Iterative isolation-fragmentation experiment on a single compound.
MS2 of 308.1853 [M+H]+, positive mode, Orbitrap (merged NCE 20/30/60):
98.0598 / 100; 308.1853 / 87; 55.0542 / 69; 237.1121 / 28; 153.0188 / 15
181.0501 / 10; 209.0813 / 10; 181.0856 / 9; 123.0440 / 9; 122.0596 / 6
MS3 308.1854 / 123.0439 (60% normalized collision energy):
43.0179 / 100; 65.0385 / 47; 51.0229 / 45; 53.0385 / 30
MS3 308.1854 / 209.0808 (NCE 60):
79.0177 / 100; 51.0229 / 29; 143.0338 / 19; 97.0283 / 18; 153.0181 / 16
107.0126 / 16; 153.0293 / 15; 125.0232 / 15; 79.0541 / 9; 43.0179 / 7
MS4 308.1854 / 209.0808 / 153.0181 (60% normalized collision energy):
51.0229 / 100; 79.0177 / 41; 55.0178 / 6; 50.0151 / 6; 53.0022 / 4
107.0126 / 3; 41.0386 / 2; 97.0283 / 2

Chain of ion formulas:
C17H26NO4+, minus C6H13N gives C11H13O4+, minus C4H8 gives C7H5O4+
Deduce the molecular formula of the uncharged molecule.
C17H25NO4
Write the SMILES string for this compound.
CCOc1cc(C(=O)N2CCCC2)cc(OCC)c1OCC
